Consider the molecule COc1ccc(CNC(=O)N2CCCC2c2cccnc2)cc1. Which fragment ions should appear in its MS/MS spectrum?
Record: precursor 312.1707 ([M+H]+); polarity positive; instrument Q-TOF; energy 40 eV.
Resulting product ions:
<pre>
80.0506;15% C5H6N+
117.0582;9% C8H7N+
121.0656;100% C8H9O+
130.0658;9% C9H8N+
132.0819;32% C9H10N+
147.0928;21% C9H11N2+
149.1082;62% C9H13N2+
175.0875;20% C10H11N2O+
</pre>
